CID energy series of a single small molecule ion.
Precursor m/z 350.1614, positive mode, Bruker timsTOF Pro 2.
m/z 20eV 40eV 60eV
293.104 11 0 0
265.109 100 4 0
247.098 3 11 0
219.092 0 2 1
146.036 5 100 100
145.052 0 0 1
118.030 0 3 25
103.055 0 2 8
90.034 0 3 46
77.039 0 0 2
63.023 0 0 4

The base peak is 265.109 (C15H13N4O+) when the collision energy is low and 146.036 (C7H4N3O+) when it is high.
- Fragmented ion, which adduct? [M+H]+
- Give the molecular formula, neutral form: C19H19N5O2
- Structure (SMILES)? O=C(NC(Cc1ccccc1)C(=O)NC1CC1)c1cccc2nn[nH]c12
